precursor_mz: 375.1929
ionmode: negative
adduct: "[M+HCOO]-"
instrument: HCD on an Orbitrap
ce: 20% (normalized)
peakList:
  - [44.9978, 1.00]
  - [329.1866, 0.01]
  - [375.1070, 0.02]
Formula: C19H26N2O3
Precursor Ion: C20H27N2O5-
Rdbe: 8
Groups: amide, lactam, methoxy, benzene ring
Smiles: COc1ccc(N2CC(CNC(=O)C3CCCCC3)CC2=O)cc1
